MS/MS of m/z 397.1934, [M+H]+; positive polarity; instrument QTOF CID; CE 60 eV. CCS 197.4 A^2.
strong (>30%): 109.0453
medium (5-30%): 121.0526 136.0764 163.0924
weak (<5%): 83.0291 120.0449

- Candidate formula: C23H25FN2O3
- Label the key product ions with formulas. 163.0924 C11H12F+, 121.0526 C7H7NO+, 120.0449 C7H6NO+, 109.0453 C7H6F+
- Which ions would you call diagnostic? 109.0453 = fluorobenzyl
- Substructure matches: amide; lactam; methoxy; benzene ring; aryl fluoride
- Structure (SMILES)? C1CCC(C(=O)NC2CCN(c3ccccc3OC)C2=O)(c2ccc(F)cc2)C1
- Title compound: 1-(4-fluorophenyl)-N-[1-(2-methoxyphenyl)-2-oxopyrrolidin-3-yl]cyclopentane-1-carboxamide
